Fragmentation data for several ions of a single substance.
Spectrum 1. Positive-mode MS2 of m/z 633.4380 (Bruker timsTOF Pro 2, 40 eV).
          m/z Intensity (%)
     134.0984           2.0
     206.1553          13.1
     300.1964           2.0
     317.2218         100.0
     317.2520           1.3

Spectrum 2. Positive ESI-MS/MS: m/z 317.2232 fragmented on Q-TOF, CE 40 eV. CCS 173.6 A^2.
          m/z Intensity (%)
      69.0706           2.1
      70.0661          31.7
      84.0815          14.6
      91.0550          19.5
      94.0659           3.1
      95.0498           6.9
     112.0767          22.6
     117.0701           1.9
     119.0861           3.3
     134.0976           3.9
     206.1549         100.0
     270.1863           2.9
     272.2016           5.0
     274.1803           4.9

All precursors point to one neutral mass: 316.2154 from 633.4380 as [2M+H]+; 316.2159 from 317.2232 as [M+H]+.
1. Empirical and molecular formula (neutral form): C19H28N2O2
2. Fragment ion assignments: from the [2M+H]+ precursor, 317.2218 C19H29N2O2+, 206.1553 C13H20NO+
3. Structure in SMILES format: C1(N)CCCC1C(=O)N1CCC(OCCCc2ccccc2)C1
